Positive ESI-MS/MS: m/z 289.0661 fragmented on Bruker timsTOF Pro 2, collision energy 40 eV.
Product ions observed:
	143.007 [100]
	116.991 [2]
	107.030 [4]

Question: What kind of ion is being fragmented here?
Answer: [M+H]+
Question: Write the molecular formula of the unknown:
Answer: C14H10ClFN4
Question: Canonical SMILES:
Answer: Fc1ccc(Cl)c(Cn2ccnc2-c2cnccn2)c1
